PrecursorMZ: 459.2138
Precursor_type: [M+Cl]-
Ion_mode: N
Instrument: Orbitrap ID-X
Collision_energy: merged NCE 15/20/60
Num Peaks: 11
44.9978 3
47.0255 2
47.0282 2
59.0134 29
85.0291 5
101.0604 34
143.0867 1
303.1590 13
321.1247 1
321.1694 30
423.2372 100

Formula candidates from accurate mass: C15H28F4N10 (+2.2 ppm), C21H38F2O4S (-3.5 ppm), C23H36O7 (-4.0 ppm), C21H39Cl2FN2O (+4.8 ppm); 34 CHNOPSFCl formulas within 5 ppm. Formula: C23H36O7. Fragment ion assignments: 423.2372 C23H35O7-; 321.1694 C18H25O5-; 303.1590 C18H23O4-; 101.0604 C5H9O2-; 59.0134 C2H3O2-. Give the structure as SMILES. CCC(C)C(=O)OC1CC(O)C=C2C=CC(C)C(CCC(O)CC(O)CC(=O)O)C21. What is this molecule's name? pravastatin. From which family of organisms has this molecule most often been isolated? Trichocomaceae.
